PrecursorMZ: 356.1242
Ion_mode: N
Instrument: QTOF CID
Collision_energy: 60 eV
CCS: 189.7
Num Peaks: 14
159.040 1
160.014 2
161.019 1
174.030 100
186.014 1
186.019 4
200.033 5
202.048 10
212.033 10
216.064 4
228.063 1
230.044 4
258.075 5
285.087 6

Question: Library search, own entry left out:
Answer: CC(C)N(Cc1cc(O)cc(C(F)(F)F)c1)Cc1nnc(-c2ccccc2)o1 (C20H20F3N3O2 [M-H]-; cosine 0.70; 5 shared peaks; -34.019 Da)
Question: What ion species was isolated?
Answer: [M-H]-
Question: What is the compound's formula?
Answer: C16H18F3N3O3
Question: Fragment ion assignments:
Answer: 258.075 C12H11F3NO2-, 212.033 C10H5F3NO-, 200.033 C9H5F3NO-
Question: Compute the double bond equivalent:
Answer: 8
Question: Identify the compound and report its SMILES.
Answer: CCc1nnc(C2CN(Cc3cc(O)cc(C(F)(F)F)c3)CCO2)o1
